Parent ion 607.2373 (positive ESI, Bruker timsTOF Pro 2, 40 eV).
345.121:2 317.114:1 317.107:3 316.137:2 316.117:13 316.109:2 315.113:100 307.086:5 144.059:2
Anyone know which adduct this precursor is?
[2M+Na]+
Predicted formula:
C15H20N2O2S
